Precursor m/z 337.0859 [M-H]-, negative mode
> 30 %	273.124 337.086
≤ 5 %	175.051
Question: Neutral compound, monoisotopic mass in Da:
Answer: 338.0936
Question: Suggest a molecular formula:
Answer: C15H18N2O5S
Question: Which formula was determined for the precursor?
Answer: C15H17N2O5S-
Question: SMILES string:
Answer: CN1C(=O)c2ccc(S(=O)(=O)NC3CCC(O)CC3)cc2C1=O
Question: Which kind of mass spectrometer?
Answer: Orbitrap ID-X
Question: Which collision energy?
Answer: 20% (normalized)
